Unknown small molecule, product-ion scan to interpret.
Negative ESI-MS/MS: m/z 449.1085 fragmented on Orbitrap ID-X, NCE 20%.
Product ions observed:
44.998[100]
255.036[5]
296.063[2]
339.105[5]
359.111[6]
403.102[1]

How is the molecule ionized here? [M+HCOO]-. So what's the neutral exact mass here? 404.1096. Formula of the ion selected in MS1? C20H16F3N4O5-. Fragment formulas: 359.111 C18H14F3N4O-; 44.998 CHO2-. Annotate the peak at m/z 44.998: CHO2-. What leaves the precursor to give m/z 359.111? C2H2O4. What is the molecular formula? C19H15F3N4O3. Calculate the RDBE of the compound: 13. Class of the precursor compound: Naphthyridines. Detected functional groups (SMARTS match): carboxylic acid, primary amine, benzene ring, pyridine, pyrrolidine, aryl fluoride. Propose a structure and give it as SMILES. NC1CCN(c2nc3c(cc2F)c(=O)c(C(=O)O)cn3-c2ccc(F)cc2F)C1. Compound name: Tosufloxacin.
